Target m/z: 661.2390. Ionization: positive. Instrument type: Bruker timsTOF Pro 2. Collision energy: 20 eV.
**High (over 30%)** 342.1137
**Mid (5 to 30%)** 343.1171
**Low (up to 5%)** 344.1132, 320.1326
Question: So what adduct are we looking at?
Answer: [2M+Na]+
Question: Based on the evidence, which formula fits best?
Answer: C17H21NO3S
Question: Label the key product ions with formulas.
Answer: 342.1137 C17H21NNaO3S+
